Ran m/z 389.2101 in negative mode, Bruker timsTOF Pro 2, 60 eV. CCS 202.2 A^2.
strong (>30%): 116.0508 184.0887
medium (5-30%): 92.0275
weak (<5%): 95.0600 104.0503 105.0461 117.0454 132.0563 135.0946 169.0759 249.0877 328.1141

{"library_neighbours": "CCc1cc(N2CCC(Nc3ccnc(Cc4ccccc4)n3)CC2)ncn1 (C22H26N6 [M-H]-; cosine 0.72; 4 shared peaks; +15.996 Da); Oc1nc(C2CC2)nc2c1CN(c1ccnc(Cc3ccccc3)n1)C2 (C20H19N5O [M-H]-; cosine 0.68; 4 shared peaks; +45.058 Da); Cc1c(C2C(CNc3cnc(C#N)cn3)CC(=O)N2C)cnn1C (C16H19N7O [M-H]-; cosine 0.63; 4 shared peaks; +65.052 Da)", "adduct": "[M-H]-", "formula": "C22H26N6O", "precursor_ion": "C22H25N6O-", "fragments": "184.0887 C11H10N3-; 116.0508 C8H6N-", "groups": "lactam; benzene ring; pyrazole; pyrimidine", "smiles": "Cc1c(C2C(CNc3ccnc(Cc4ccccc4)n3)CC(=O)N2C)cnn1C"}
